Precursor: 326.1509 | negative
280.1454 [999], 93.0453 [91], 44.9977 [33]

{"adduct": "[M+HCOO]-", "neutral_mass": "281.1528", "candidate_formulas": "C17H19N3O (-0.4 ppm), C7H17F2N9O (+1.0 ppm), C9H21ClFN7 (-1.4 ppm), C9H23N5O3S (+1.9 ppm), C12H19F4N3 (+4.2 ppm); 6 CHNOPSFCl formulas within 5 ppm", "formula": "C17H19N3O", "precursor_ion": "C18H20N3O3-", "smiles": "c1cc(NC(=O)N2CCC(Cc3ccccc3)C2)ccn1", "instrument": "Orbitrap ID-X", "collision_energy": "NCE 15%"}
